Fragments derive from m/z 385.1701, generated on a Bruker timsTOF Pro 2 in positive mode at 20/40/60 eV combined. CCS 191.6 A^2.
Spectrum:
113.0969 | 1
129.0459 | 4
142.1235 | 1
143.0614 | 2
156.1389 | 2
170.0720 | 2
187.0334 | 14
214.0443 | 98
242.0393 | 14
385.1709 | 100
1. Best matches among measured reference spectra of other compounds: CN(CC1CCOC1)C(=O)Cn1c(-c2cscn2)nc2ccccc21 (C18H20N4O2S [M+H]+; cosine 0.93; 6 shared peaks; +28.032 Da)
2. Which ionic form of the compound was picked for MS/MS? [M+H]+
3. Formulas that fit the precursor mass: C20H24N4O2S (+2.2 ppm), C14H26F2N4O4S (-3.8 ppm), C15H22F2N8S (-7.3 ppm); 99 CHNOPSFCl formulas within 10 ppm
4. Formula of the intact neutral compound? C20H24N4O2S
5. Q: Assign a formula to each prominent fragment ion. 242.0393 C12H8N3OS+, 214.0443 C11H8N3S+, 129.0459 C8H5N2+
6. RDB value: 11
7. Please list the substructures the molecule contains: amide, benzene ring, imidazole, thiazole
8. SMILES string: c1ccc2c(c1)nc(-c1cscn1)n2CC(=O)N(C)CCC1CCOCC1
9. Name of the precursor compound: N-methyl-N-[2-(oxan-4-yl)ethyl]-2-[2-(1,3-thiazol-4-yl)-1H-1,3-benzodiazol-1-yl]acetamide
